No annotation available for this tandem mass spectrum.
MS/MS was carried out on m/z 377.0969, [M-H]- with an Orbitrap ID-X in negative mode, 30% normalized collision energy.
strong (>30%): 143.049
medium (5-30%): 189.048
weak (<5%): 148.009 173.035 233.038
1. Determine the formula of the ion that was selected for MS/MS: C21H17N2O3S-
2. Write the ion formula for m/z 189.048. C10H9N2S-
3. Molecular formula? C21H18N2O3S
4. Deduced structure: c1ccc2nc(SCCOc3cccc4ccccc34)n(CC(=O)O)c2c1
